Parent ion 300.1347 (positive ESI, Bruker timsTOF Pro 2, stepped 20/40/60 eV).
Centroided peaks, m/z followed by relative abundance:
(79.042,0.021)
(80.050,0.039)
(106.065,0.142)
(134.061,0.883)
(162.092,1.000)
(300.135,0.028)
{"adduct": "[M+H]+", "formula": "C16H17N3O3", "fragments": "162.092 C10H12NO+; 134.061 C8H8NO+; 106.065 C7H8N+; 80.050 C5H6N+", "groups": "amide, pyridine", "smiles": "O=C(NC1CCCOC1c1ccncc1)c1cncc(O)c1"}
